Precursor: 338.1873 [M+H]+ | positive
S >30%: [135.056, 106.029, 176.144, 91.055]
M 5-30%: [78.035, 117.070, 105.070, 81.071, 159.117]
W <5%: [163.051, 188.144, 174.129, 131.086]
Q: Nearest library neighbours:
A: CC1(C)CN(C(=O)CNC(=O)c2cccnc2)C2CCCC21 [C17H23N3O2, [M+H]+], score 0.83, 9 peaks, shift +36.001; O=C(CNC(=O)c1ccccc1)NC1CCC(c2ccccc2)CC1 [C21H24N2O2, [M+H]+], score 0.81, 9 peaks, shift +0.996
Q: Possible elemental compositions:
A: C19H28ClNO2 (-2.5 ppm), C20H23N3O2 (+3.0 ppm), C14H25F2N3O4 (-3.8 ppm), C17H27N3O2S (-7.0 ppm); 29 CHNOPSFCl formulas within 10 ppm
Q: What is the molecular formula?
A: C20H23N3O2
Q: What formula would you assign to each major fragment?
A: 176.144 C12H18N+, 135.056 C7H7N2O+, 117.070 C9H9+, 106.029 C6H4NO+, 105.070 C8H9+, 91.055 C7H7+, 81.071 C6H9+, 78.035 C5H4N+
Q: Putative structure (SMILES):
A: CC1(c2ccccc2)CCCN(C(=O)CNC(=O)c2ccccn2)C1
Q: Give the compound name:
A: N-[2-(3-methyl-3-phenylpiperidin-1-yl)-2-oxoethyl]pyridine-2-carboxamide
Q: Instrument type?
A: Bruker timsTOF Pro 2
Q: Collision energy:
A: 40 eV
Q: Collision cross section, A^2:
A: 177.2
